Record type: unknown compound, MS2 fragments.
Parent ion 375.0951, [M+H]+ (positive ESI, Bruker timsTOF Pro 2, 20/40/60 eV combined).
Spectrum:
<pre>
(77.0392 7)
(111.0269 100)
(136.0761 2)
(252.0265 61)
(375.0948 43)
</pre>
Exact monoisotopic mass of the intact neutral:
374.0871
Precursor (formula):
C17H19N4O2S2+
What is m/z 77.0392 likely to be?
C6H5+
Assign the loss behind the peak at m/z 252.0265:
C7H9NO
Molecular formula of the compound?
C17H18N4O2S2
Rings/DBs:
11
Structure, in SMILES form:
c1(CCn2cnnc2SCC(=O)Nc2cccc(OC)c2)cccs1
Compound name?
N-(3-methoxyphenyl)-2-({4-[2-(thiophen-2-yl)ethyl]-4H-1,2,4-triazol-3-yl}sulfanyl)acetamide
